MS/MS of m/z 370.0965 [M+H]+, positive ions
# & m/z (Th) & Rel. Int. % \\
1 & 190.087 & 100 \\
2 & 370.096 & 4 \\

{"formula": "C19H16ClN3O3", "fragments": "190.087 C11H12NO2+", "smiles": "n1c(-c2cccc(Cl)c2)noc1CN1Cc2ccccc2C(C(=O)O)C1", "instrument": "Bruker timsTOF Pro 2", "collision_energy": "20 eV", "ccs": "189.2"}
